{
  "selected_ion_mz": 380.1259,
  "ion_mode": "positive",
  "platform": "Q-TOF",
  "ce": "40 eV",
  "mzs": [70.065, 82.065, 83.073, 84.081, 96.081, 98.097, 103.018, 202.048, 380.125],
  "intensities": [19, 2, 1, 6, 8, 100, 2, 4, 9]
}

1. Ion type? [M+H]+
2. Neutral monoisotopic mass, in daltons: 379.1177
3. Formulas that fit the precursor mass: C15H20F3N3O3S (+2.3 ppm), C17H27ClFNOS2 (-5.4 ppm), C13H24ClF2NO7 (-6.1 ppm), C17H19ClFN5O2 (-6.6 ppm), C14H19F6NO4 (-8.5 ppm); 122 CHNOPSFCl formulas within 10 ppm
4. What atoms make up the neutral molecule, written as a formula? C15H20F3N3O3S
5. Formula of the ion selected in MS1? C15H21F3N3O3S+
6. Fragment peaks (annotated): 98.097 C6H12N+, 96.081 C6H10N+, 70.065 C4H8N+
7. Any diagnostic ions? 84.081 = tetrahydropyridinium (piperidine type)
8. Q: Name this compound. 4-[(1-methylpiperidin-3-yl)sulfamoyl]-N-(2,2,2-trifluoroethyl)benzamide
9. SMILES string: CN1CCCC(NS(=O)(=O)c2ccc(C(=O)NCC(F)(F)F)cc2)C1
